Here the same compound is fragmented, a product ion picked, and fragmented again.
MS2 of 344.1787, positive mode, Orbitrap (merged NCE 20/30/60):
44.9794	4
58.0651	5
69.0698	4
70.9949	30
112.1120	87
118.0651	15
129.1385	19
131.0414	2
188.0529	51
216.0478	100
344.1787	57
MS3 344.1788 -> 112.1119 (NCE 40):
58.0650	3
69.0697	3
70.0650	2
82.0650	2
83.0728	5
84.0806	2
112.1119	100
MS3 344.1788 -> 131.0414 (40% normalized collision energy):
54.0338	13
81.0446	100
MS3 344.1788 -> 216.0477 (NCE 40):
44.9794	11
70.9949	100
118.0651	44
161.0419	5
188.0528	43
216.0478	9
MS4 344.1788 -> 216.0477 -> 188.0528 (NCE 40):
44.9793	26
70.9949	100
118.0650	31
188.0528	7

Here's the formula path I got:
C19H26N3OS+ -(C12H12N2OS)-> C7H14N+
C19H26N3OS+ -(C7H16N2)-> C12H10NOS+ -(CO)-> C11H10NS+
- Which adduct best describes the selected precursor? [M+H]+
- Formula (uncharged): C19H25N3OS
- Resolved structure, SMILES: C1CN(C)CCC1CNC(=O)Cc1csc(-c2ccc(C)cc2)n1
